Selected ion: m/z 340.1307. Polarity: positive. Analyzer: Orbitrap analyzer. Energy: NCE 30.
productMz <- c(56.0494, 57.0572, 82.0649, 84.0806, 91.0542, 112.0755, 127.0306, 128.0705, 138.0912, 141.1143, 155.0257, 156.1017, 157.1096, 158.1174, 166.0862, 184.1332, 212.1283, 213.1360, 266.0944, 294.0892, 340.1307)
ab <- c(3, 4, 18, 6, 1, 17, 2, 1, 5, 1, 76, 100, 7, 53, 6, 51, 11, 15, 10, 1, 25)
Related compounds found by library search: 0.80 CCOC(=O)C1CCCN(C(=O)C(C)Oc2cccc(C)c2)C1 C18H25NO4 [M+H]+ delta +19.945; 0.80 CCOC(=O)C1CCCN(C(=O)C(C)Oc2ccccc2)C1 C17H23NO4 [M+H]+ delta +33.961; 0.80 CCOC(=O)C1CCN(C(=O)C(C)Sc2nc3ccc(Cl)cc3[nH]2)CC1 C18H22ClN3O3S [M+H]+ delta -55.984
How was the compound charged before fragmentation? [M+H]+
Top-ranked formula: C17H22ClNO4
Assign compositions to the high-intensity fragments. 158.1174 C8H16NO2+, 156.1017 C8H14NO2+, 155.0257 C8H8ClO+
Can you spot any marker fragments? 84.0806 = tetrahydropyridinium (piperidine type)
Double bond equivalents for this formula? 7
Connectivity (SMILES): CCOC(=O)C1CCN(C(=O)C(C)Oc2cccc(Cl)c2)CC1
